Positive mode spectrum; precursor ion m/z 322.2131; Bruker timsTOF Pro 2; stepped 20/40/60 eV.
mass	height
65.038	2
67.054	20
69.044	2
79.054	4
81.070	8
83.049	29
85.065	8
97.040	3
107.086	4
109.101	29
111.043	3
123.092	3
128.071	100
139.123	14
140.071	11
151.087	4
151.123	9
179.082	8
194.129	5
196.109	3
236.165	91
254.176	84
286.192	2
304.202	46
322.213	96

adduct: [M+H]+
formula: C17H27N3O3
smiles: O=C(NCC1(O)CCCCCC1)C1OCCC1Cn1ccnc1
